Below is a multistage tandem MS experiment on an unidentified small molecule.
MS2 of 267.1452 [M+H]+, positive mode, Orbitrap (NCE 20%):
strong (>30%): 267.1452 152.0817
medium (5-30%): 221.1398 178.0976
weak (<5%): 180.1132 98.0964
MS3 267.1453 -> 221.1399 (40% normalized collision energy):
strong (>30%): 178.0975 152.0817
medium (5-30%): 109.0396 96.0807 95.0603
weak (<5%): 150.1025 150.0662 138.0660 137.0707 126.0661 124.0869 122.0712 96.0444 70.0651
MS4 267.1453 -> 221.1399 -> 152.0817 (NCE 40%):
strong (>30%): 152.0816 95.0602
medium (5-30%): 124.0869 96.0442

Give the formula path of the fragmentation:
C12H19N4O3+ -(CH2O2)-> C11H17N4O+ -(C4H7N)-> C7H10N3O+
Formula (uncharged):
C12H18N4O3
Annotated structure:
COc1ccnc(N2CCN(C(C)C(=O)O)CC2)n1
